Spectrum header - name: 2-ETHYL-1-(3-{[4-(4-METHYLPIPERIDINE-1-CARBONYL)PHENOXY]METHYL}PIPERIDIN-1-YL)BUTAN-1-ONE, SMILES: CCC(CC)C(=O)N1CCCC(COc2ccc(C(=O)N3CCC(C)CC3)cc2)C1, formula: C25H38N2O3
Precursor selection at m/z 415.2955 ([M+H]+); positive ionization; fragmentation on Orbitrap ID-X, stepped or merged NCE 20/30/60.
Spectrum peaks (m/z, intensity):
m/z	相対強度
43.054	3
44.049	14
71.085	21
98.096	77
100.112	2
121.028	5
196.169	100
218.118	3
220.134	7
316.191	14
317.222	23
334.201	17
415.296	77
